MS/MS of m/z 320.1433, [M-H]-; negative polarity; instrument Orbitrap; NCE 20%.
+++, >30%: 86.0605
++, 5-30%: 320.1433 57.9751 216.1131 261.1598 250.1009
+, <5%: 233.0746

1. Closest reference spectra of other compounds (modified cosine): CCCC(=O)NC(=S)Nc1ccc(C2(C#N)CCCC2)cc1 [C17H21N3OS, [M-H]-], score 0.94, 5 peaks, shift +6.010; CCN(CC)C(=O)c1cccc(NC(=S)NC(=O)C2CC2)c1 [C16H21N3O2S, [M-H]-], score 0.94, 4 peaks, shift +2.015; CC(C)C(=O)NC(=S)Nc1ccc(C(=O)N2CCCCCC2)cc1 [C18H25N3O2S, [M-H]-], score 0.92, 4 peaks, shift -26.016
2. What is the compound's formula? C16H23N3O2S
3. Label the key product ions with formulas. 250.1009 C12H16N3OS-; 86.0605 C4H8NO-; 57.9751 CNS-
4. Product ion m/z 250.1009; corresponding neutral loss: C4H6O
5. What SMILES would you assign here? CCCC(=O)NC(=S)Nc1ccc(CN2CCOCC2)cc1
